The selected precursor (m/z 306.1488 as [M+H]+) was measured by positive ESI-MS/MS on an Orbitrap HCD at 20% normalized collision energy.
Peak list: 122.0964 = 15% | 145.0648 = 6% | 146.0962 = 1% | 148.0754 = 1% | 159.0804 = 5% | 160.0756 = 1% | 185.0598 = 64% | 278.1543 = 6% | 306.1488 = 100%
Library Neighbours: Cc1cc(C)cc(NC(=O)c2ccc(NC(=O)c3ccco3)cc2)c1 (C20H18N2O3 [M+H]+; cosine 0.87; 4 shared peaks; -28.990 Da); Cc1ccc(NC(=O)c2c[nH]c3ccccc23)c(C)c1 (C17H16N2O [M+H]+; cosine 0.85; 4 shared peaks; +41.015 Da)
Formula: C20H19NO2
Smiles: Cc1ccc(C)c(NC(=O)C2=Cc3ccc(C)cc3OC=C2)c1
